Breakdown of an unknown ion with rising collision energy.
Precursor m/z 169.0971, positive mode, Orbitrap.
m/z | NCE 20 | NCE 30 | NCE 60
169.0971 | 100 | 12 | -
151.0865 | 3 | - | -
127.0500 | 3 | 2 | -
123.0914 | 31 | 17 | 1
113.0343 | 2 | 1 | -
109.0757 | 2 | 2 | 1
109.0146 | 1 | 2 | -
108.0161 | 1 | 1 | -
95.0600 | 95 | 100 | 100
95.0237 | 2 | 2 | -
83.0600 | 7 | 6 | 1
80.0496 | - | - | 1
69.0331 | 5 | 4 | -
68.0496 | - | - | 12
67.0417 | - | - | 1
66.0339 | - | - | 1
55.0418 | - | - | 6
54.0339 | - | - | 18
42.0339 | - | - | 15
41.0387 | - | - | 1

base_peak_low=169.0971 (C8H13N2O2+); base_peak_high=95.0600 (C5H7N2+)
Q: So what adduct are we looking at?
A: [M+H]+
Q: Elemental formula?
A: C8H12N2O2
Q: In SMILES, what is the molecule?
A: CC(Cc1cnn(C)c1)C(=O)O
